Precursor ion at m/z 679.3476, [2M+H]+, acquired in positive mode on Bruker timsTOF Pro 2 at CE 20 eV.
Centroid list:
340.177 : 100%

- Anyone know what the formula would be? C18H21N5O2
- Fragment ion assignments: 340.177 C18H22N5O2+
